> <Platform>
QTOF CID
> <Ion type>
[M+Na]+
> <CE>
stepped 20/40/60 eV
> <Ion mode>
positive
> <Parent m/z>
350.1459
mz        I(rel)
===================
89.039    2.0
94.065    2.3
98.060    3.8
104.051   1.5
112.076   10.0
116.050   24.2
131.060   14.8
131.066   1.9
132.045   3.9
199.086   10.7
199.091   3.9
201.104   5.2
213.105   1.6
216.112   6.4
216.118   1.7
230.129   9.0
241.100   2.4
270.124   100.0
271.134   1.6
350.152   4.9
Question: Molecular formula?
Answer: C18H21N3O3
Question: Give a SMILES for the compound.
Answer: Cn1cccc1CNC(=O)C1CCCN1C(=O)c1ccccc1O
Question: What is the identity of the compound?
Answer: 1-(2-hydroxybenzoyl)-N-[(1-methyl-1H-pyrrol-2-yl)methyl]pyrrolidine-2-carboxamide
